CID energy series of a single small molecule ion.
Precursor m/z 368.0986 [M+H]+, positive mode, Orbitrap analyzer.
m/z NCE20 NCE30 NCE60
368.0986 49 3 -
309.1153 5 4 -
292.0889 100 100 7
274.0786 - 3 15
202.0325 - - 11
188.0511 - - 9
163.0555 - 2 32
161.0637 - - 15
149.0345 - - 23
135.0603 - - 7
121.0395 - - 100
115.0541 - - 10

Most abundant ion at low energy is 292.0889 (C17H11FN3O+); at high energy it is 121.0395 (C6H5N2O+).
{"fragments": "292.0889 C17H11FN3O+, 274.0786 C17H9FN3+, 202.0325 C11H8NOS+, 161.0637 C10H8FN+, 121.0395 C6H5N2O+", "formula": "C18H14FN5OS", "smiles": "CC1(c2cc(NC(=O)c3ccc(C#N)cn3)ccc2F)C=CSC(N)=N1", "name": "Atabecestat"}
